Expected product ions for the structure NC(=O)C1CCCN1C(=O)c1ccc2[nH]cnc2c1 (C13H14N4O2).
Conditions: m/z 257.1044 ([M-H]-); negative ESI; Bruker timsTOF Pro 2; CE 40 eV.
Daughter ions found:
**> 30 %** 212.0835
**5–30 %** 116.0390 141.0452 142.0413 214.0957 240.0792
CCS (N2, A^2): 165.8
